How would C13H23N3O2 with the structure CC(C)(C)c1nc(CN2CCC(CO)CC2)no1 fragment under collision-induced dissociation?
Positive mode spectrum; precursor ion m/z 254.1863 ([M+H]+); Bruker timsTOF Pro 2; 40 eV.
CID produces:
S (>30%): 128.108 [C7H14NO+]
M (5-30%): 83.049 [C5H7O+] / 95.074 [C6H9N+] / 110.097 [C7H12N+]
W (<5%): 67.054 [C5H7+] / 82.065 [C5H8N+] / 85.065 [C5H9O+] / 97.065 [C6H9O+] / 98.097 [C6H12N+] / 108.081 [C7H10N+] / 126.092 [C7H12NO+]
CCS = 163.9
